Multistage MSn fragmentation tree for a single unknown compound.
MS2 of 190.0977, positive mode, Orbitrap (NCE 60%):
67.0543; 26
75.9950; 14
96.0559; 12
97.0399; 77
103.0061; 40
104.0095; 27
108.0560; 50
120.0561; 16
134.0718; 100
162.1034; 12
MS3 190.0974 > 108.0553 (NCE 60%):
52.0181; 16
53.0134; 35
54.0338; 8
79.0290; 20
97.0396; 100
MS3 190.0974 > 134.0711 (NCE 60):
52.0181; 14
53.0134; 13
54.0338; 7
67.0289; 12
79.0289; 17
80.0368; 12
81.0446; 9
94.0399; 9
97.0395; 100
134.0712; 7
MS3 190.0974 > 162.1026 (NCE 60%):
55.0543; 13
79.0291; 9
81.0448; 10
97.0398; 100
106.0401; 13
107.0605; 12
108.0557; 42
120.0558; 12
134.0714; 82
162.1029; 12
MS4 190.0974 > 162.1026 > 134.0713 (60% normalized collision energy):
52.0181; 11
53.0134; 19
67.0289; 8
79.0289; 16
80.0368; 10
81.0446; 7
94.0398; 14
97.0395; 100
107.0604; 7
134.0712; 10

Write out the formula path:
C10H12N3O+ -(C5H6O)-> C5H6N3+
C10H12N3O+ -(C3H4O)-> C7H8N3+
C10H12N3O+ -(CO)-> C9H12N3+ -(C2H4)-> C7H8N3+
Q: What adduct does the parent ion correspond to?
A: [M+H-H2O]+
Q: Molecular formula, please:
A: C10H13N3O2
Q: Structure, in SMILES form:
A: O=C(O)C1CCCN(c2ncccn2)C1
